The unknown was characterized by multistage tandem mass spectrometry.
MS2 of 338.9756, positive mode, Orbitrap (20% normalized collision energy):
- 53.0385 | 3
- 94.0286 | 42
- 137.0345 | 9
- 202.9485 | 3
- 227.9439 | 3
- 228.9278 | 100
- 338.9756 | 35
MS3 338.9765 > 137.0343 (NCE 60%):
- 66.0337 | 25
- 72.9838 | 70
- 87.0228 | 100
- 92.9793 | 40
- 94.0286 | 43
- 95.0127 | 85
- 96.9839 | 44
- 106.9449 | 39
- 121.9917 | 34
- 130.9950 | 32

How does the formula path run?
C14H9Cl2N2O2S+ -(C8H4Cl2S)-> C6H5N2O2+
1. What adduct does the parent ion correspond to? [M+H]+
2. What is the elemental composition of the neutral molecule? C14H8Cl2N2O2S
3. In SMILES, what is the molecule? O=C(NN=Cc1ccoc1)c1sc2cccc(Cl)c2c1Cl
